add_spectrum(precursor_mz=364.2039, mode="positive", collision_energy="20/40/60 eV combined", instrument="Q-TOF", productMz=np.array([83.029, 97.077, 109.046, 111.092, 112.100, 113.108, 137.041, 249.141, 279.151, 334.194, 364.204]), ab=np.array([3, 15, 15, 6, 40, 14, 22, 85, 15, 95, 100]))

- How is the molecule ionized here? [M+H]+
- State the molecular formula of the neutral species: C19H26FN3O3
- What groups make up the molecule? amide, tertiary amine, benzene ring, piperazine, aryl fluoride
- Inferred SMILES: CC(C(=O)NC1CC1)N1CCN(Cc2cc(F)cc3c2OCOC3)CC1
